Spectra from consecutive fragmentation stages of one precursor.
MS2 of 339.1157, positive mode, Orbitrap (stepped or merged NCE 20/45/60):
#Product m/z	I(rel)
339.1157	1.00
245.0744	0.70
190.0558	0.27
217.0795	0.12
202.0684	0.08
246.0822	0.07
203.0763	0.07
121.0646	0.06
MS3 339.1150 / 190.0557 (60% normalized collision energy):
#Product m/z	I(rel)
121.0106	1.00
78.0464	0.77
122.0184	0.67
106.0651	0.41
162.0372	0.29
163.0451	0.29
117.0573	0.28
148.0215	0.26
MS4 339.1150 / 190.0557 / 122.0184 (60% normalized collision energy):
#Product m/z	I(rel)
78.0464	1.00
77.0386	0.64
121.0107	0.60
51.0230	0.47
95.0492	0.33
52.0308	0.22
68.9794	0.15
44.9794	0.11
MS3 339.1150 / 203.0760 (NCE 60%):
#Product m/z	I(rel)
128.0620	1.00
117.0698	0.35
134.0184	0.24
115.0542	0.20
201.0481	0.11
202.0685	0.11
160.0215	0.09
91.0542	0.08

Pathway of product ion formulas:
C19H19N2O2S+, minus C9H9O2 gives C10H10N2S+
adduct	[M+H]+
formula	C19H18N2O2S
smiles	Cc1nc(-c2ccc(NC(=O)C(C)Oc3ccccc3)cc2)cs1
